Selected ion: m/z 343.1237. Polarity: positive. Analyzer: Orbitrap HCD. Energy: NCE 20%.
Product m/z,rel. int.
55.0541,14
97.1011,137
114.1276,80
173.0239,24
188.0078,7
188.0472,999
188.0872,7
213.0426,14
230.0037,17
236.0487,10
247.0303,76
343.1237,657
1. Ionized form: [M+H]+
2. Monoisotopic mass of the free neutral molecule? 342.1169
3. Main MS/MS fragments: 188.0472 C8H11ClNO2+; 114.1276 C7H16N+; 97.1011 C7H13+
4. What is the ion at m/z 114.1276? C7H16N+
5. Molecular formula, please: C16H23ClN2O2S
6. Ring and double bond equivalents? 6
7. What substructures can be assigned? methoxy; aniline nitrogen; benzene ring; aryl chloride
8. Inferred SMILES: COc1cc(NC(=S)NC2CCCCCC2)c(OC)cc1Cl
